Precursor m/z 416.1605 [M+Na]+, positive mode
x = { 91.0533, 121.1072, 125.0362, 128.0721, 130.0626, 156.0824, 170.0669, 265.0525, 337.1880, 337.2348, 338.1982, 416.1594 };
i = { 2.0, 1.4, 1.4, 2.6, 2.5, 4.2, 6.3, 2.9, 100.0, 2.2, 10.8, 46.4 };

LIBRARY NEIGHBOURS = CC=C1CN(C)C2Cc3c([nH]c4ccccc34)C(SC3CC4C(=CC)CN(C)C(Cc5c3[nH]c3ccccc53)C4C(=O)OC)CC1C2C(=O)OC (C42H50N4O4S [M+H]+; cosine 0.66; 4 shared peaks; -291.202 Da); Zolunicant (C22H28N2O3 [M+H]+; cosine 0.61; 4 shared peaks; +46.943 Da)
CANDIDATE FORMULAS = C21H28ClNO4 (+1.5 ppm), C19H27N3O4S (-2.4 ppm), C17H21F2N7O2 (-3.1 ppm), C14H27N5O6S (+7.8 ppm); 94 CHNOPSFCl formulas within 10 ppm
FORMULA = C19H27N3O4S
GROUPS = amide; sulfonamide; benzene ring; piperidine
SMILES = NS(=O)(=O)N1CCC(C(=O)NC2c3ccccc3CC23CCOCC3)CC1
INSTRUMENT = Bruker timsTOF Pro 2
COLLISION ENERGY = 40 eV
CCS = 190.8
